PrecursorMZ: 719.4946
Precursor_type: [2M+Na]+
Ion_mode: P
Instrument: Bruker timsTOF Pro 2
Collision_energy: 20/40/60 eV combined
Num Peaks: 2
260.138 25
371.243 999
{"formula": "C19H32N4O2", "precursor_ion": "C38H64N8NaO4+", "fragments": "371.243 C19H32N4NaO2+", "rdbe": "6", "smiles": "O=C(NCCN1CCN(C(=O)C2CCC2)CC1)N1CC2CCCC2C1"}
